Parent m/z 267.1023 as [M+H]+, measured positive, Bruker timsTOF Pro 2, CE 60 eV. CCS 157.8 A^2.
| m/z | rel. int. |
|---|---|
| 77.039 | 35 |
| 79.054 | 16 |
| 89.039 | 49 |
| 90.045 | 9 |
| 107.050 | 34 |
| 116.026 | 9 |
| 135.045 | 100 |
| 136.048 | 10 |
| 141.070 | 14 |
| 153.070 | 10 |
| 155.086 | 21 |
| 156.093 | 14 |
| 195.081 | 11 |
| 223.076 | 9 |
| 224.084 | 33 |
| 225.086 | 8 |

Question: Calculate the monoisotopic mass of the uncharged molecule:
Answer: 266.0943
Question: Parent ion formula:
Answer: C17H15O3+
Question: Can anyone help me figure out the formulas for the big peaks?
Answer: 224.084 C15H12O2+; 223.076 C15H11O2+; 195.081 C14H11O+; 116.026 C8H4O+; 107.050 C7H7O+; 89.039 C7H5+; 79.054 C6H7+; 77.039 C6H5+
Question: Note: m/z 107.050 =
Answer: C7H7O+
Question: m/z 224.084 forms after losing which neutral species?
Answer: C2H3O
Question: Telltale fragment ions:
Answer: 77.039 = phenyl
Question: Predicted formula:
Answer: C17H14O3
Question: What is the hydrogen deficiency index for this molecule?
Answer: 11
Question: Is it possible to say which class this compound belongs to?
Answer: Flavonoids
Question: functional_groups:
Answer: methoxy, benzene ring
Question: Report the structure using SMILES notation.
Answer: COc1ccc(-c2cc(=O)c3cc(C)ccc3o2)cc1
Question: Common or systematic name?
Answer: 2-(4-Methoxyphenyl)-6-methyl-4H-chromen-4-one
